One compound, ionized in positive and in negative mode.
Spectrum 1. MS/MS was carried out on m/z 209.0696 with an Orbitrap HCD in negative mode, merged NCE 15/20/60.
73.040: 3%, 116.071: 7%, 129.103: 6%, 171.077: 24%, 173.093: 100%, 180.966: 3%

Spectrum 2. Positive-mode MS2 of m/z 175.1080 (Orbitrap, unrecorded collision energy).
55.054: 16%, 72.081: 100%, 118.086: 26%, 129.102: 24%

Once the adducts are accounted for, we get 174.1002 from 209.0696 as [M+Cl]-; 174.1007 from 175.1080 as [M+H]+.
- Deduce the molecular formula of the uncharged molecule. C7H14N2O3
- Give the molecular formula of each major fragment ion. from the [M+H]+ precursor, 129.102 C6H13N2O+, 118.086 C5H12NO2+, 72.081 C4H10N+, 55.054 C4H7+
- Elucidated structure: CC(C)C(NC(=O)CN)C(=O)O
- Name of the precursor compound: Glycyl-L-valine
